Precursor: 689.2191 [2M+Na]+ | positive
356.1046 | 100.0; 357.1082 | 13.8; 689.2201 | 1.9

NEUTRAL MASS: 333.1147
FORMULA: C16H19N3O3S
INSTRUMENT: Bruker timsTOF Pro 2
COLLISION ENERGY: 20 eV
CCS: 241.8
